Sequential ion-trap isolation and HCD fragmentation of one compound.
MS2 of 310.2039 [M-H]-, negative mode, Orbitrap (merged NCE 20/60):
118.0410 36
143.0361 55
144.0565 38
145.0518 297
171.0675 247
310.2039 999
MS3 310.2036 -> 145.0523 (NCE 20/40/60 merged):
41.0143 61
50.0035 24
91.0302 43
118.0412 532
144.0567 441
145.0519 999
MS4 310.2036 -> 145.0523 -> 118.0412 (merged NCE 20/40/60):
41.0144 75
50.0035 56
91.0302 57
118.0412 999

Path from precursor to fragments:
C18H24N5- -(C11H19N)-> C7H5N4- -(CHN)-> C6H4N3-
{"formula": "C18H25N5", "smiles": "n1cnc(NC2CCN(CC3CCCC3)CC2)c2ccncc12"}
